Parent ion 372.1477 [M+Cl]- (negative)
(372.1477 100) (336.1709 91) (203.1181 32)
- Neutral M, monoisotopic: 337.1790
- Composition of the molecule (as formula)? C20H23N3O2
- Ring/double-bond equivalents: 11
- Structure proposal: CCC(=O)N1CCCc2ccc(NC(=O)Nc3cccc(C)c3)cc21
- Instrument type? Orbitrap ID-X
- Energy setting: NCE 15
